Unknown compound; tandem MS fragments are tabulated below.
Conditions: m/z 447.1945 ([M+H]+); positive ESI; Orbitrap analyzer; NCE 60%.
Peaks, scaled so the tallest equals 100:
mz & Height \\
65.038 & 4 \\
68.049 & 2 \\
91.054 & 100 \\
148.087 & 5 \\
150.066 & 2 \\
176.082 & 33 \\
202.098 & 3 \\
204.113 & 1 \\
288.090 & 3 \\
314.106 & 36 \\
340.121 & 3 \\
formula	C26H27ClN4O
smiles	Cc1nc(N2CCN(Cc3ccccc3)CC2)nc2c1C(=O)CC(c1ccc(Cl)cc1)C2
